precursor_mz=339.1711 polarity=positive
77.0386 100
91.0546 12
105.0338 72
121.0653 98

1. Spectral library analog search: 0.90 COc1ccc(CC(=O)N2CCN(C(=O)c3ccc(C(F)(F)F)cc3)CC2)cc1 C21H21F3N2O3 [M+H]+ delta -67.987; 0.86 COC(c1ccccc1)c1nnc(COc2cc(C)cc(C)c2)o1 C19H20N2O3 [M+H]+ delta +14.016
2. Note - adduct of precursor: [M+H]+
3. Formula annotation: C20H22N2O3
4. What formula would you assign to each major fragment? 121.0653 C8H9O+, 105.0338 C7H5O+, 77.0386 C6H5+
5. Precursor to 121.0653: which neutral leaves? C12H14N2O2
6. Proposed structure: COc1ccc(CC(=O)N2CCN(C(=O)c3ccccc3)CC2)cc1
7. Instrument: Bruker timsTOF Pro 2
8. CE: 60 eV
9. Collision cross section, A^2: 185.1
